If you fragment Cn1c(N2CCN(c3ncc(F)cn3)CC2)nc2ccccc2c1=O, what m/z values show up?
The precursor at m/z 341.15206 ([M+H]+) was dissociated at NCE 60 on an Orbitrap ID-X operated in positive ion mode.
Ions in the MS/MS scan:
+++ > 30 %: 159.05508, 202.09730
++ 5–30 %: 131.06020, 140.06171, 146.05983, 166.07744
+ ≤ 5 %: 115.03007, 132.04425
